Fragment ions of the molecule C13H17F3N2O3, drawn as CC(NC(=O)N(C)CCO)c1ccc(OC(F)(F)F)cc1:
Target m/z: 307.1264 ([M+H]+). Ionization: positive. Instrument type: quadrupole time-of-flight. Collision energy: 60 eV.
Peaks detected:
68.995 (11), 76.076 (4), 77.039 (83), 97.046 (3), 101.039 (2), 102.047 (8), 103.055 (100), 123.061 (2), 189.052 (5)
Ion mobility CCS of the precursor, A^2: 170.6
